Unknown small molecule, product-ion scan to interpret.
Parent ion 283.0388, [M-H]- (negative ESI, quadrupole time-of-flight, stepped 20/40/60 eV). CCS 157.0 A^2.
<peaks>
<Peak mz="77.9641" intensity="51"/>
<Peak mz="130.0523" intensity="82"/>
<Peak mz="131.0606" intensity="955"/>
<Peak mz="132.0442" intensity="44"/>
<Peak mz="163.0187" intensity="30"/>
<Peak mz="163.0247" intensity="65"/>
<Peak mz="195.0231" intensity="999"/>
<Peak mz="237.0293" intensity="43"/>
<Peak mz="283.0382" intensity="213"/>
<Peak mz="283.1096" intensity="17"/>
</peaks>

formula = C11H12N2O5S
smiles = Cc1cc(C#N)ccc1S(=O)(=O)NCC(O)C(=O)O
